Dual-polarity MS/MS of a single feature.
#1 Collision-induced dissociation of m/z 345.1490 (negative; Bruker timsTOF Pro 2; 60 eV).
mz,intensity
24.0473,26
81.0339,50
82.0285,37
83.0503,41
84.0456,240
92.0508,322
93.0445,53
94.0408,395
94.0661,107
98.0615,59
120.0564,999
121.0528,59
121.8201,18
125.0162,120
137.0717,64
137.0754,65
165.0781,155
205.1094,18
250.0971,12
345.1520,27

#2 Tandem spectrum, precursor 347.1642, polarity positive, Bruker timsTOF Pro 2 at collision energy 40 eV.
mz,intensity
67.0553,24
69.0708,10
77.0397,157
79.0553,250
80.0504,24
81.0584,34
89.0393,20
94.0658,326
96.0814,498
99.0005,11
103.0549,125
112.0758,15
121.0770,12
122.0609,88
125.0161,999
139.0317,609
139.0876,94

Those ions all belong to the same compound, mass 346.1563 from 345.1490 as [M-H]-; 346.1569 from 347.1642 as [M+H]+.
- What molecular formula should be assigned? C18H23ClN4O
- Fragment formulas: from the [M-H]- precursor, 165.0781 C7H9N4O-, 120.0564 C6H6N3-, 94.0408 C4H4N3-, 92.0508 C6H6N-, 84.0456 C4H6NO-
- Connectivity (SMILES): CC(C)(CNC(=O)C1CCc2[nH]nnc2C1)Cc1cccc(Cl)c1
